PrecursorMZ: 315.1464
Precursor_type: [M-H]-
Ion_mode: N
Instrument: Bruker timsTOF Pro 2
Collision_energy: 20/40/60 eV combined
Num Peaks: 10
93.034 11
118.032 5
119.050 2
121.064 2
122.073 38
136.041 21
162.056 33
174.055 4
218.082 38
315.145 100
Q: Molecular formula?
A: C16H20N4O3
Q: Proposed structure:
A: COc1ccccc1C(=O)NCC1CCC(c2nc(C)n[nH]2)O1
Q: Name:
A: 2-methoxy-N-{[(2R,5S)-5-(3-methyl-1H-1,2,4-triazol-5-yl)oxolan-2-yl]methyl}benzamide
